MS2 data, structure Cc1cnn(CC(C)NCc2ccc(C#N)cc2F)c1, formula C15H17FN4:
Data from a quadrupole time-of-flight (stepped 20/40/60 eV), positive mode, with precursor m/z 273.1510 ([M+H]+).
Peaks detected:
134.0408  999 C8H5FN+ | 191.0987  627 C11H12FN2+ | 107.0300  230 C7H4F+ | 273.1517  42 C15H18FN4+
CCS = 167.3
